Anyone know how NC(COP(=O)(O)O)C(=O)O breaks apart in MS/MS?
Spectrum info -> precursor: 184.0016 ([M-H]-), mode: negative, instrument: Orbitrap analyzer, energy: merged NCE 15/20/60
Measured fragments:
78.9586 | 100
96.9692 | 94
184.0012 | 9
